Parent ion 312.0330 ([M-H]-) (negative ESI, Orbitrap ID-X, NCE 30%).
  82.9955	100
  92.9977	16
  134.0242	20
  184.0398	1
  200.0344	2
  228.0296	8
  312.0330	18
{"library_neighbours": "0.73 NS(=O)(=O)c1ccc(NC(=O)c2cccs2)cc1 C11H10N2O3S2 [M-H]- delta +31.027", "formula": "C16H11NO4S", "fragments": "228.0296 C12H6NO4-, 134.0242 C7H4NO2-, 92.9977 C5HO2-, 82.9955 C4H3S-", "groups": "ester, amide, benzene ring, furan, thiophene", "smiles": "O=C(Oc1cccc(NC(=O)c2cccs2)c1)c1ccco1"}
